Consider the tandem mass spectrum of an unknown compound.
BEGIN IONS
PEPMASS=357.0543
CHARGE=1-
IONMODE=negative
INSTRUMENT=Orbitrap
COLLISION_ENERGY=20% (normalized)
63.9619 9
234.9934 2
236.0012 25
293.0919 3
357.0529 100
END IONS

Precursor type [M-H]-; M(neutral) = 357.0543 + 1.0073 = 358.0616 Da.
73 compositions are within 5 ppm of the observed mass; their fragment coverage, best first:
C12H15ClN6O3S +0.2 ppm, 100%
C11H15N6O4PS +0.7 ppm, 100%
C15H16F2N2O2S2 -1.5 ppm, 100%
C17H14N2O5S -2.1 ppm, 100%
C10H11FN8O4S +2.2 ppm, 92%
Parsimony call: C17H14N2O5S (-2.1 ppm, RDBE 12) beats C12H15ClN6O3S, which covers the fragments equally but needs more heteroatom kinds.
Going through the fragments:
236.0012 C10H6NO4S-, loss of C7H7NO
63.9619 O2S-, loss of C17H13N2O3
Record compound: Calmagite [C17H14N2O5S] Cc1ccc(O)c(N=Nc2c(O)cc(S(=O)(=O)O)c3ccccc23)c1
